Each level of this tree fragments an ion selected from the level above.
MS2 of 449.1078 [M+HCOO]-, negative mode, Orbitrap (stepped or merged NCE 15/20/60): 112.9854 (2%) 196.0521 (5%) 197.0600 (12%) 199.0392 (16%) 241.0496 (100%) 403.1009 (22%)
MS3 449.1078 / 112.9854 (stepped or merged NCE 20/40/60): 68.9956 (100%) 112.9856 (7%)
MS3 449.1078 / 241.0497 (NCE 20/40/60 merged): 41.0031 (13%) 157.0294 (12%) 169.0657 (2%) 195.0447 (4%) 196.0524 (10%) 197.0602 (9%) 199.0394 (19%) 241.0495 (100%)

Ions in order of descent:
C21H21O11-, minus C7H12O7 gives C14H9O4-
{"formula": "C20H20O9", "class": "2-arylbenzofuran flavonoids", "smiles": "OCC1OC(Oc2cc(O)cc(-c3cc4ccc(O)cc4o3)c2)C(O)C(O)C1O", "name": "MMGP", "reported_from": "Morus alba, Morus insignis"}
